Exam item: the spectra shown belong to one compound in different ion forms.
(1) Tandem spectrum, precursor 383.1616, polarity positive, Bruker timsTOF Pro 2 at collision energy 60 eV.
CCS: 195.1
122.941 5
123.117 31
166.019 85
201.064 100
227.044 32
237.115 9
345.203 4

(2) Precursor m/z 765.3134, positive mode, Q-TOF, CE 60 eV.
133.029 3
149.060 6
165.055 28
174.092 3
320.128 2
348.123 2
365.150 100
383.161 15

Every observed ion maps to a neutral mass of 382.1543 from 383.1616 as [M+H]+, 382.1531 from 765.3134 as [2M+H]+.
Q: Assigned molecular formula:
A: C21H22N2O5
Q: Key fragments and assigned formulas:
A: from the [2M+H]+ precursor, 383.161 C21H23N2O5+, 365.150 C21H21N2O4+, 165.055 C9H9O3+, 149.060 C9H9O2+
Q: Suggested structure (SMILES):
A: COc1ccc(CNC(=O)C2CCN(c3ccc(C)cc3)C2=O)cc1C(=O)O
